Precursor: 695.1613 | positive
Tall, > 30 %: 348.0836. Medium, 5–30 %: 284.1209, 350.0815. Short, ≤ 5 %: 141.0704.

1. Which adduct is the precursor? [2M+H]+
2. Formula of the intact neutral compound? C16H17N3O2S2
3. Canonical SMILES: C(c1cccc2ccccc12)S(=O)(=O)c1nnc(NCCC)s1
4. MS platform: Bruker timsTOF Pro 2
5. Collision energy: 20 eV
6. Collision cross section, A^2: 245.3
